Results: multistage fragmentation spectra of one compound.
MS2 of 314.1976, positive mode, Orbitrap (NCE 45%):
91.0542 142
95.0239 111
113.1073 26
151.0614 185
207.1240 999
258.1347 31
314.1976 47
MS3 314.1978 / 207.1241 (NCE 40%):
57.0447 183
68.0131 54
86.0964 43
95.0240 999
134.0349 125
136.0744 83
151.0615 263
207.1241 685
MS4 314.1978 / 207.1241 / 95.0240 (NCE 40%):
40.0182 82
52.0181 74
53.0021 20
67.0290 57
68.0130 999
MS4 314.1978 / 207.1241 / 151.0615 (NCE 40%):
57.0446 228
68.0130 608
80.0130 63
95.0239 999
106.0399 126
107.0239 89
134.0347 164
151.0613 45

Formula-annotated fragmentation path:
C17H24N5O+, minus C7H9N gives C10H15N4O+, minus C4H8 gives C6H7N4O+
{"adduct": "[M+H]+", "formula": "C17H23N5O", "smiles": "CCCCN(C)c1ncc(C(=O)NCc2ccccc2)c(N)n1", "name": "4-AMINO-N-BENZYL-2-[BUTYL(METHYL)AMINO]PYRIMIDINE-5-CARBOXAMIDE"}
